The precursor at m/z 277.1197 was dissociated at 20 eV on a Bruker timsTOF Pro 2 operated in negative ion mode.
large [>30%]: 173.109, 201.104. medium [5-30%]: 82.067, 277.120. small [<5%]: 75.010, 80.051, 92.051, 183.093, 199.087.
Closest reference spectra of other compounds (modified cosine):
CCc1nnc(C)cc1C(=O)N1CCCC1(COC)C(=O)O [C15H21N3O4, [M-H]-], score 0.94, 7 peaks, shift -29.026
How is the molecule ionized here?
[M-H]-
Formulas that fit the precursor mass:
C14H18N2O4 (+1.1 ppm), C11H19FN2O5 (-3.0 ppm), C9H18F4N2O3 (+5.8 ppm), C15H19FN2S (+6.0 ppm); 19 CHNOPSFCl formulas within 10 ppm
So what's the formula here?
C14H18N2O4
Propose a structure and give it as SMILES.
COCC1(C(=O)O)CCCN1C(=O)c1ccnc(C)c1
